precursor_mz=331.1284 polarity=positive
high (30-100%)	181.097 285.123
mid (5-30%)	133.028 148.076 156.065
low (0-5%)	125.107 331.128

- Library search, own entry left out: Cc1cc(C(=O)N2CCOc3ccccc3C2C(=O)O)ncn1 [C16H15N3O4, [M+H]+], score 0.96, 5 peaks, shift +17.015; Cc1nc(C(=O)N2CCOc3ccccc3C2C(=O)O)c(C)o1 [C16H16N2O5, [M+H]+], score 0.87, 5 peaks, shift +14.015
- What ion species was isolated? [M+H]+
- Possible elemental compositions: C15H20F2N2O2S (-0.7 ppm), C17H18N2O5 (-1.4 ppm), C8H20F2N8S2 (-2.8 ppm); 31 CHNOPSFCl formulas within 5 ppm
- State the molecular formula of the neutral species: C17H18N2O5
- Which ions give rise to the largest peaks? 285.123 C16H17N2O3+, 181.097 C9H13N2O2+, 148.076 C9H10NO+, 133.028 C8H5O2+
- Losses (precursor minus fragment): CH2O2 (formic acid (or H2O + CO)) to 285.123
- Best-matching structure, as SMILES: CCCc1nc(C(=O)N2CCOc3ccccc3C2C(=O)O)co1
- Instrument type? Orbitrap ID-X
- Energy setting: 20% (normalized)
